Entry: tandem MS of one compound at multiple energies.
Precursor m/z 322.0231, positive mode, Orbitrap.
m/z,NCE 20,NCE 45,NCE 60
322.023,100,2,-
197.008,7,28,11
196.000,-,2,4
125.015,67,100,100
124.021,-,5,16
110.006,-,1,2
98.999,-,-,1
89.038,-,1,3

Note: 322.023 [C14H13ClN3S2+] is the top peak at low CE, replaced by 125.015 [C7H6Cl+] once the energy is high.
adduct	[M+H]+
formula	C14H12ClN3S2
smiles	c1csc(-c2nnc(SCc3ccccc3Cl)n2C)c1
